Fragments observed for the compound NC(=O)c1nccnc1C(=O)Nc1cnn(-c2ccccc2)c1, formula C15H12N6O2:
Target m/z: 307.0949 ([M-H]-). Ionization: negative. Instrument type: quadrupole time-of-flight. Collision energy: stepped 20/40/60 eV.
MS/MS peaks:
(148.015, 100);(149.023, 3);(157.042, 8);(158.071, 6);(264.089, 71)
